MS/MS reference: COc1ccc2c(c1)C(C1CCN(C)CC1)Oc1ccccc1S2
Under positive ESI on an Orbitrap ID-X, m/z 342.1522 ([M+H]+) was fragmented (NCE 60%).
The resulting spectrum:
42.0337/65;44.0493/790;58.0649/44;68.0492/40;70.0648/190;79.0539/31;81.0571/27;94.0649/58;96.0805/999;98.0962/45;107.0490/39;125.0055/29;143.0855/46;144.0569/46;158.0727/43;159.0805/166;164.0291/27;173.0964/46;177.0371/61;243.0479/40
